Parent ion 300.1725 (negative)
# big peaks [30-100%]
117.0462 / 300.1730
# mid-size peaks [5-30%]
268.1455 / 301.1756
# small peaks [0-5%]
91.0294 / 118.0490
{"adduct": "[M-H]-", "neutral_mass": "301.1790", "formula": "C17H23N3O2", "fragments": "268.1455 C16H18N3O-, 117.0462 C7H5N2-", "neutral_losses": "CH4O (methanol) to 268.1455", "smiles": "C(=O)(NCC1(OC)CCC(C)CC1)c1ccc2nccn2c1", "instrument": "Bruker timsTOF Pro 2", "collision_energy": "stepped 20/40/60 eV", "ccs": "178.1"}
